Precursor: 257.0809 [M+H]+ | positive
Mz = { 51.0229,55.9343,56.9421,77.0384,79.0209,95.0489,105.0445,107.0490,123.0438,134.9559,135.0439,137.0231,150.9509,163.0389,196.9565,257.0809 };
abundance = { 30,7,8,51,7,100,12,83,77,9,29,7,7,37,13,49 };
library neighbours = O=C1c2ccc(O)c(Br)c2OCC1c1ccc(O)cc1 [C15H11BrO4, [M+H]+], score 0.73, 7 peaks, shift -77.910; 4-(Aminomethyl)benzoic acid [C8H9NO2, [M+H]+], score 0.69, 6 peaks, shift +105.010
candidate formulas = C15H12O4 (+0.3 ppm), C8H12N6O2S (-2.4 ppm), C8H18ClN2O3P (-2.9 ppm), C10H15F3O2S (-3.4 ppm), C9H18Cl2N2O2 (-3.6 ppm); 14 CHNOPSFCl formulas within 5 ppm
formula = C15H12O4
diagnostic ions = 77.0384 = phenyl
class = Phenylpropanoids and polyketides > Isoflavonoids > Isoflavans
np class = Shikimates and Phenylpropanoids > Isoflavonoids
groups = ketone, phenol, benzene ring
name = s-dihydrodaidzein
smiles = C1(=O)c2ccc(O)cc2OCC1c1ccc(O)cc1
instrument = Orbitrap ID-X, MSn scans merged into one pseudo-MS2
collision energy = NCE 20/30/40/60 merged
